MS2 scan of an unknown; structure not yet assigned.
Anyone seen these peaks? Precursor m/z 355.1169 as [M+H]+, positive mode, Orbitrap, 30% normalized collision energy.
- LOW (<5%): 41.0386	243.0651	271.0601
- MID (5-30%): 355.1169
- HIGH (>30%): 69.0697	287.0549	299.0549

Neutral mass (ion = [M+H]+): 355.1169 - 1.0073 = 354.1096 Da.
How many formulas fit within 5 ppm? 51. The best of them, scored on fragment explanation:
C10H16F2N6O6 -0.9 ppm, 100%
C18H20F2O3S -1.4 ppm, 100%
C20H18O6 -2.0 ppm, 100%
Tie-break: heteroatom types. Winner C20H18O6 (-2.0 ppm, RDBE 12); runner-up C10H16F2N6O6 needs more element kinds.
Explaining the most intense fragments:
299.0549 C16H11O6+, loss of butene (C4H8)
287.0549 C15H11O6+, loss of isoprene (C5H8)
271.0601 C15H11O5+, loss of C5H8O
69.0697 C5H9+, loss of C15H10O6; prenyl cation
Classification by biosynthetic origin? Shikimates and Phenylpropanoids > Isoflavonoids
Identification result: Glycyrrhisoflavone (C20H18O6) with SMILES CC(C)=CCc1cc(-c2coc3cc(O)cc(O)c3c2=O)cc(O)c1O.
